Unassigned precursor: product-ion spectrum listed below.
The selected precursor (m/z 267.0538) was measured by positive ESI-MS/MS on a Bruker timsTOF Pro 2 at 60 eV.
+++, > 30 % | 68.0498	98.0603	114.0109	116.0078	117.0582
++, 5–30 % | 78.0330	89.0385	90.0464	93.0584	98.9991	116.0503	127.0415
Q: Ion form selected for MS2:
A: [M+H]+
Q: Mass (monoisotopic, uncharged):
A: 266.0458
Q: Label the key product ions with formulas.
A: 114.0109 C5H5ClN+; 98.9991 C5H4Cl+; 98.0603 C5H8NO+; 93.0584 C6H7N+; 68.0498 C4H6N+
Q: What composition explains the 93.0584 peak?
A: C6H7N+
Q: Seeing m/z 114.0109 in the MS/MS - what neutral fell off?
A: C7H7NO3
Q: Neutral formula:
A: C12H11ClN2O3
Q: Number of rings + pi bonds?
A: 8
Q: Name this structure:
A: N-(4-chloro-2-hydroxyphenyl)-2,4-dimethyl-1,3-oxazole-5-carboxamide
Q: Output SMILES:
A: Clc1ccc(NC(=O)c2oc(C)nc2C)c(O)c1
